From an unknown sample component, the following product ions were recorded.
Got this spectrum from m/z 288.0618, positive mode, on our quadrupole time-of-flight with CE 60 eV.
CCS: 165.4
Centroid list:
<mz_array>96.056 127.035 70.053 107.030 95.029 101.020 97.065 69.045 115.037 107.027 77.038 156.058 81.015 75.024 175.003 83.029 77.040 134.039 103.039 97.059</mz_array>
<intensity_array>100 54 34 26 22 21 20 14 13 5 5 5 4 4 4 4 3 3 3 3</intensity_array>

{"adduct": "[M+H]+", "precursor_ion": "C11H12F2N3O2S+", "diagnostic_ions": "77.038 = phenyl", "formula": "C11H11F2N3O2S", "rdbe": "7", "groups": "aniline nitrogen, sulfonamide, benzene ring, pyrazole, aryl fluoride", "name": "2,4-difluoro-5-methyl-N-(3-methyl-1H-pyrazol-4-yl)benzene-1-sulfonamide", "smiles": "c1(C)cc(S(=O)(=O)Nc2c[nH]nc2C)c(F)cc1F"}
